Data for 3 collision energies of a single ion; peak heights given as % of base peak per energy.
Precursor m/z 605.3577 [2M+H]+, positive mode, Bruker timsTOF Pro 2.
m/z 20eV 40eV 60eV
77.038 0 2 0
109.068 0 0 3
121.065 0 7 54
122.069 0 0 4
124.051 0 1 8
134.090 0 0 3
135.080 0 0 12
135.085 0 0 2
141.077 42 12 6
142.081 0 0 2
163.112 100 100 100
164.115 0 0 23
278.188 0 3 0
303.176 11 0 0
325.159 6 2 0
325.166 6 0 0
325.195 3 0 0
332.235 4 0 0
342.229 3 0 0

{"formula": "C16H22N4O2", "name": "1-[1-(4-methoxyphenyl)-2-methylpropyl]-3-(1-methyl-1H-pyrazol-3-yl)urea", "smiles": "COc1ccc(C(NC(=O)Nc2ccn(C)n2)C(C)C)cc1"}
